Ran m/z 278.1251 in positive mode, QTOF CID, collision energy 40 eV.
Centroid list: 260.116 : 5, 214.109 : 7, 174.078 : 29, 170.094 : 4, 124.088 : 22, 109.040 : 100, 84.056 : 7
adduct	[M+H]+
formula	C12H15N5O3
smiles	Cc1cc(C(=O)Nc2ccn(C(C)(C)C(=O)O)n2)n[nH]1
name	2-methyl-2-[3-(5-methyl-1H-pyrazole-3-amido)-1H-pyrazol-1-yl]propanoic acid
